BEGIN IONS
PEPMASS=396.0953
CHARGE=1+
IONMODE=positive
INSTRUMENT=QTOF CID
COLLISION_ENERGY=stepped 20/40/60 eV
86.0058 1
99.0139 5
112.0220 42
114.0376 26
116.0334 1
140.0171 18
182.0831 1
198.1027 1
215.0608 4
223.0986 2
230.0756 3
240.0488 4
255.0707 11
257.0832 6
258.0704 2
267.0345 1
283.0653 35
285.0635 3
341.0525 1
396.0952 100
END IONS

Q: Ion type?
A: [M+H]+
Q: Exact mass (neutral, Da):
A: 395.0875
Q: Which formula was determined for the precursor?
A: C19H18N5OS2+
Q: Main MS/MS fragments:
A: 283.0653 C14H11N4OS+, 255.0707 C13H11N4S+, 140.0171 C6H6NOS+, 114.0376 C5H8NS+, 112.0220 C5H6NS+, 99.0139 C4H5NS+
Q: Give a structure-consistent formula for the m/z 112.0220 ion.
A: C5H6NS+
Q: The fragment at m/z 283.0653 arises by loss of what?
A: C5H7NS
Q: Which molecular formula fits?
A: C19H17N5OS2
Q: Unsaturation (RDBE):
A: 14
Q: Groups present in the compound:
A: amide; benzene ring; imidazole; thiazole
Q: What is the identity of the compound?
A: 2-ethyl-N-[5-(1-methyl-1H-imidazol-2-yl)-4-phenyl-1,3-thiazol-2-yl]-1,3-thiazole-5-carboxamide
Q: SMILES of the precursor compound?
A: CCc1ncc(C(=O)Nc2nc(-c3ccccc3)c(-c3nccn3C)s2)s1
